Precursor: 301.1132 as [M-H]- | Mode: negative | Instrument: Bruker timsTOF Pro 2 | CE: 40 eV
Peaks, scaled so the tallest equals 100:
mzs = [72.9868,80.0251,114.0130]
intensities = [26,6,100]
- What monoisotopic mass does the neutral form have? 302.1201
- Give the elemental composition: C15H18N4OS
- Sum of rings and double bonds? 9
- Connectivity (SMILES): Cc1nnc(NC(=O)NC(Cc2ccccc2)C2CC2)s1
